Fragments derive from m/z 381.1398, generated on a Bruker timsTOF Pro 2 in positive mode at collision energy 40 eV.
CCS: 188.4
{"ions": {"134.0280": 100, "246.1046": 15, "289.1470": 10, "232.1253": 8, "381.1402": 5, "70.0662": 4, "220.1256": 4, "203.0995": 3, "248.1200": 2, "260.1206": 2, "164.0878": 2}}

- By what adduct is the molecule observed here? [M+H]+
- Which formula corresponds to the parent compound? C17H21FN4O3S
- Structural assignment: CCCc1c(NC(=O)CN2CCCS2(=O)=O)cnn1-c1ccc(F)cc1
